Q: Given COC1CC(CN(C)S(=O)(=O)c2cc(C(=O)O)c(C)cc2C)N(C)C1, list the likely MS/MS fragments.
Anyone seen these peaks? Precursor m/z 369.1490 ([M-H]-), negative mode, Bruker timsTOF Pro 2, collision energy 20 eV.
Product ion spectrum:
+++, over 30%: 221.097, 325.160 [C16H25N2O3S-], 369.149 [C17H25N2O5S-]
++, 5 to 30%: 169.033 [C8H9O2S-]
+, up to 5%: 293.134 [C15H21N2O2S-]
CCS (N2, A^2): 185.4
